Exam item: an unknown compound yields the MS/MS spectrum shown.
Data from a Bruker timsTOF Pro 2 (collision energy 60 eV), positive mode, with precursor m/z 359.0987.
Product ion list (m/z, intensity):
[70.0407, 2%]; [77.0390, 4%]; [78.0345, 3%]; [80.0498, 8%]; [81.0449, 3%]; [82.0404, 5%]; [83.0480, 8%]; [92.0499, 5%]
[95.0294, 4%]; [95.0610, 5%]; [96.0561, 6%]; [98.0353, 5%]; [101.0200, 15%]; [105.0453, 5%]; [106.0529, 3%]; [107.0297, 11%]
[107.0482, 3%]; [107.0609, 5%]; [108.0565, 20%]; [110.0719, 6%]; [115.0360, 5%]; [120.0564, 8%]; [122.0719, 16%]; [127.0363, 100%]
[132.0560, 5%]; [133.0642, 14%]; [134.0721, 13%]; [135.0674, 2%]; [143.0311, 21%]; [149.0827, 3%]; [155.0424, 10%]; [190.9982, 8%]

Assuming [M+H]+, subtracting the adduct gives 359.0987 - 1.0073 = 358.0914 Da for the neutral.
Formula: C14H16F2N4O3S, +0.9 ppm, RDBE 8 (one of 122 candidates at 10 ppm).
Main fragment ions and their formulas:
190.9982 C7H5F2O2S+, loss of C7H12N4O
127.0363 C7H5F2+, loss of C7H12N4O3S
107.0297 C7H4F+, loss of C7H13FN4O3S
96.0561 C4H6N3+, loss of C10H11F2NO3S
83.0480 C5H7O+, loss of C9H10F2N4O2S
82.0404 C3H4N3+, loss of C11H13F2NO3S
80.0498 C5H6N+, loss of C9H11F2N3O3S
Q: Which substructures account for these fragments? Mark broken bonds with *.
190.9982 *S(=O)(=O)c1ccc(C)c(F)c1F
127.0363 *c1ccc(C)c(F)c1F
96.0561 *CC(*)c1ncn[nH]1
83.0480 *CC1CCC(*)O1
The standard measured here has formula C14H16F2N4O3S and structure O=S(=O)(NCC1CCC(c2ncn[nH]2)O1)c1ccc(C)c(F)c1F.
